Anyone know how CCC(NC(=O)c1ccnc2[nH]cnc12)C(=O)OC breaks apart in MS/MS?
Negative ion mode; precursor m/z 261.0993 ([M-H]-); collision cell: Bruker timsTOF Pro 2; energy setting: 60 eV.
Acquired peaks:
# strong [above 30% of base peak]
118.0410 [C6H4N3-] 143.0365 [C7H3N4-] 117.0332 116.0249 [C6H2N3-]
# medium [5-30%]
91.0306 156.0440 131.0485
# weak [below 5%]
89.0145 158.0715
Ion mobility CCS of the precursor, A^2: 160.7
